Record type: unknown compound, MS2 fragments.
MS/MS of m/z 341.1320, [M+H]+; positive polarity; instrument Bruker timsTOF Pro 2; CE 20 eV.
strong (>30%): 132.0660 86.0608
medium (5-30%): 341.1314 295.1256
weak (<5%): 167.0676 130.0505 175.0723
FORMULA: C16H18F2N2O4
SMILES: C1(NC(=O)N2CCOC(C(=O)O)C2)CC(c2cc(F)cc(F)c2)C1
